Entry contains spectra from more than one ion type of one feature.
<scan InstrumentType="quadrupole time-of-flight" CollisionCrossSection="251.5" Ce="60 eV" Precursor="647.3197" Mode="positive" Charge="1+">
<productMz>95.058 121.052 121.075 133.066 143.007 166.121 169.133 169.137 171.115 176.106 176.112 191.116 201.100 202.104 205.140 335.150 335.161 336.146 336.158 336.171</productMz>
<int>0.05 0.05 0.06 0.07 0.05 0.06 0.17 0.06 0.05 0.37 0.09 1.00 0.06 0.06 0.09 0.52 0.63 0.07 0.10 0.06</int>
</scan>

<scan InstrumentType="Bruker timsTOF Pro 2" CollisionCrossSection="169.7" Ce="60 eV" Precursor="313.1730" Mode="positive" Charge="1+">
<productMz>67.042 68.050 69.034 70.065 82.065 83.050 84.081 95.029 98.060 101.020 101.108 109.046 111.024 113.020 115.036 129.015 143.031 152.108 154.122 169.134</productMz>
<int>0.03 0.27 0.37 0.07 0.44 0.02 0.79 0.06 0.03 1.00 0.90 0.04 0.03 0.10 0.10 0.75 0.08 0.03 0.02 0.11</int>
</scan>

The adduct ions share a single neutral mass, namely 312.1652 from 647.3197 as [2M+Na]+, 312.1657 from 313.1730 as [M+H]+.
{"formula": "C16H22F2N2O2", "fragments": "from the [2M+Na]+ precursor, 191.116 C9H16N2NaO+, 176.106 C9H15NNaO+, 169.133 C9H17N2O+, 166.121 C8H17NNaO+, 121.075 C5H10N2Na+", "smiles": "CC(C)C(Oc1ccc(F)cc1F)C(=O)N1CCC(CN)C1"}
